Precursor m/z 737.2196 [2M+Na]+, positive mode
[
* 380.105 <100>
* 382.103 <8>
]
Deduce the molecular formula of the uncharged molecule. C18H19N3O3S
Instrument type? Bruker timsTOF Pro 2
Which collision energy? 40 eV
Collision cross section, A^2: 272.5
